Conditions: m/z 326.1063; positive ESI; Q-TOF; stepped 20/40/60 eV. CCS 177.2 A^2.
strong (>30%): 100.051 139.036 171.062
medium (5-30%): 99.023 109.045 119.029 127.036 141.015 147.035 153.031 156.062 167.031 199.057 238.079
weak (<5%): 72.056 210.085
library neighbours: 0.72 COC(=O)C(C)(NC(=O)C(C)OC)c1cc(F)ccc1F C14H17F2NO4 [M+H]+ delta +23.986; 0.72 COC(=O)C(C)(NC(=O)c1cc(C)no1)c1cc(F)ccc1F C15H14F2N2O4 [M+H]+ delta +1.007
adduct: [M+H]+
formula: C13H13F2N5O3
fragments: 199.057 C10H9F2O2+; 171.062 C9H9F2O+; 167.031 C9H5F2O+; 139.036 C8H5F2+; 119.029 C8H4F+
rdbe: 9
smiles: n1cn(CC(=O)NC(C)(C(=O)OC)c2cc(F)ccc2F)nn1
name: methyl 2-(2,5-difluorophenyl)-2-[2-(1H-1,2,3,4-tetrazol-1-yl)acetamido]propanoate
